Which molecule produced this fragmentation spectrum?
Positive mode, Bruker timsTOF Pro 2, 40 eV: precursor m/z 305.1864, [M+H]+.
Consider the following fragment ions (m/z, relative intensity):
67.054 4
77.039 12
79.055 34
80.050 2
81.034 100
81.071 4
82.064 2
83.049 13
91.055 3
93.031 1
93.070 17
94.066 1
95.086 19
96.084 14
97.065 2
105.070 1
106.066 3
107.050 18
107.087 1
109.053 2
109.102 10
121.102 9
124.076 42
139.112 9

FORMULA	C17H24N2O3
SMILES	O=C(NC1CC1c1ccco1)NC1CCOCC12CCCC2
